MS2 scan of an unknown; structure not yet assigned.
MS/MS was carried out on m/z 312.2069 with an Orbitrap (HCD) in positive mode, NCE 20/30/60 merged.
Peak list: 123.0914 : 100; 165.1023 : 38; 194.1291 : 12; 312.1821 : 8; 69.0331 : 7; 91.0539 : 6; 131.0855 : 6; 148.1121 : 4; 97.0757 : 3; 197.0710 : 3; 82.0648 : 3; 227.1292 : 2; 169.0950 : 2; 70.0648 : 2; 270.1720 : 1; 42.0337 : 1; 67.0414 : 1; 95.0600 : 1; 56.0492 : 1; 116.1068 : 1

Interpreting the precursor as [M+H]+ gives M = 312.2069 - 1.0073, i.e. 311.1996 Da.
Only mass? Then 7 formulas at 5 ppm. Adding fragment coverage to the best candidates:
C19H25N3O -0.4 ppm, 97%
C16H26FN3O2 -4.1 ppm, 95%
C12H22FN9 +4.5 ppm, 67%
Result: C19H25N3O explains the most MS/MS signal at -0.4 ppm, RDBE 9.
Formulas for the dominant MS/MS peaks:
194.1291 C10H16N3O+, loss of C9H10
165.1023 C9H13N2O+, loss of C10H13N
148.1121 C10H14N+, loss of C9H12N2O
131.0855 C10H11+, loss of C9H15N3O
123.0914 C7H11N2+, loss of C12H15NO
91.0539 C7H7+, loss of C12H19N3O; benzyl/tropylium
69.0331 C4H5O+, loss of C15H21N3
These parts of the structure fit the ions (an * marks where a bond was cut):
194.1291 *CN(*)C(=O)CC(C)c1c(C)n[nH]c1C
165.1023 *C(=O)CC(C)c1c(C)n[nH]c1C
148.1121 *N1CC(C)C1c1ccccc1
131.0855 *CC(C)C(*)c1ccccc1
Output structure Cc1n[nH]c(C)c1C(C)CC(=O)N1CC(C)C1c1ccccc1, formula C19H25N3O.
